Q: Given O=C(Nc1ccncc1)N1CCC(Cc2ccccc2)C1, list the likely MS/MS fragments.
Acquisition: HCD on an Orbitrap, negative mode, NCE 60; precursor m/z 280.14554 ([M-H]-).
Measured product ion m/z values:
(93.04525;100) C5H5N2-
(41.99806;91) CNO-
(119.02456;83) C6H3N2O-
